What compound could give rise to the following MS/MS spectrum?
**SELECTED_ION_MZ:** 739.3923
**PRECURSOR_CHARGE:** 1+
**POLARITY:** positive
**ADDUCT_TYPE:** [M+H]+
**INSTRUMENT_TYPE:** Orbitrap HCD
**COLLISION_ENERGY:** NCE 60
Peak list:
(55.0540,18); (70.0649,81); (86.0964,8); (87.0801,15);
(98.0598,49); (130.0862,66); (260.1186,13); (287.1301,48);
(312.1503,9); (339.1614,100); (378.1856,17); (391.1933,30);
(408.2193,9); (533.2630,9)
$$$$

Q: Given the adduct [M+H]+, what is the neutral mass? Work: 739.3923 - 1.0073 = 738.3850 Da.
Entry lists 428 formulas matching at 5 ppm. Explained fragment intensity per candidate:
C38H52F2N8O3S -0.1 ppm, 100%
C26H53F3N10O11 +0.4 ppm, 96%
C40H50N8O6 -0.4 ppm, 100%
Fragment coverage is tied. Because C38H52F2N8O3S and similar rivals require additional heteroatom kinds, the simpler C40H50N8O6 is chosen (-0.4 ppm; RDBE 20).
Can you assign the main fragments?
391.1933 C26H23N4+, loss of C14H28N4O6
339.1614 C22H19N4+, loss of C18H32N4O6
287.1301 C18H15N4+, loss of C22H36N4O6
130.0862 C6H12NO2+, loss of C34H39N7O4
98.0598 C5H8NO+, loss of C35H43N7O5
70.0649 C4H8N+, loss of C36H43N7O6; pyrrolinium (proline/pyrrolidine immonium)
55.0540 C4H7+, loss of C36H44N8O6
Observed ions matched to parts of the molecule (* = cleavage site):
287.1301 *c1ncc(-c2ccc(-c3ccc(-c4cnc(*)[nH]4)cc3)cc2)[nH]1
The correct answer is Daclatasvir, C40H50N8O6, SMILES O(C)C(=O)NC(C(=O)N1CCCC1c1ncc(-c2ccc(-c3ccc(-c4cnc(C5CCCN5C(=O)C(NC(=O)OC)C(C)C)[nH]4)cc3)cc2)[nH]1)C(C)C.
